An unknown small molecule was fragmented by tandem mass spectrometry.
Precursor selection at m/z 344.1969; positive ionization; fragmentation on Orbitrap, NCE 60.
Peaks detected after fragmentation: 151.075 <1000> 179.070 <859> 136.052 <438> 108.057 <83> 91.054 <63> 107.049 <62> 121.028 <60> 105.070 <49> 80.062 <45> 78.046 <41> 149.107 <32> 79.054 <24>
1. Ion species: [M+H]+
2. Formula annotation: C19H25N3O3
3. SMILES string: COc1cc(C)c(C(=O)N2CCCC2c2c(C)n[nH]c2C)cc1OC
